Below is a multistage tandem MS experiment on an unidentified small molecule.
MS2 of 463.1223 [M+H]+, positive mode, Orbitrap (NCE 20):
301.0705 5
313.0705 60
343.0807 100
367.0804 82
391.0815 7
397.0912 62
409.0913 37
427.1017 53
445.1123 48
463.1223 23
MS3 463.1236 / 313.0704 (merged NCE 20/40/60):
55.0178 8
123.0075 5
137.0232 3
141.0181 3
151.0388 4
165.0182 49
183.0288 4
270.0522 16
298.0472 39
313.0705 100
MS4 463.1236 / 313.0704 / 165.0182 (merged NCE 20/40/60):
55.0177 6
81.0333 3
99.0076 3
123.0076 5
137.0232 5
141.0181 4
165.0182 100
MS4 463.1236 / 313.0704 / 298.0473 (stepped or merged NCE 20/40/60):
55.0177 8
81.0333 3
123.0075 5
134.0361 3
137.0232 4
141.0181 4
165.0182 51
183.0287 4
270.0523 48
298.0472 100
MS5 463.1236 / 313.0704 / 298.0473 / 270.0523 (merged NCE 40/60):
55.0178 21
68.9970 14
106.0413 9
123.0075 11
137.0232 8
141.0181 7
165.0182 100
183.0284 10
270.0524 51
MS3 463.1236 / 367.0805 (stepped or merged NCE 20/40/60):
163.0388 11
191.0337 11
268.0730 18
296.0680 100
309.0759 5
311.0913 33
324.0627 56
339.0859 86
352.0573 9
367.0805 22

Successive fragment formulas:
C22H23O11+, minus C5H10O5 gives C17H13O6+, minus CH3 gives C16H10O6+, minus CO gives C15H10O5+
C22H23O11+, minus C2H8O4 gives C20H15O7+
{"formula": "C22H22O11", "class": "Flavonoids", "smiles": "COc1cc(-c2cc(=O)c3c(O)c(C4OC(CO)C(O)C(O)C4O)c(O)cc3o2)ccc1O", "name": "Isoscoparin", "reported_from": "Isatis tinctoria, Gentiana sino-ornata, Gentiana orbicularis, among others"}
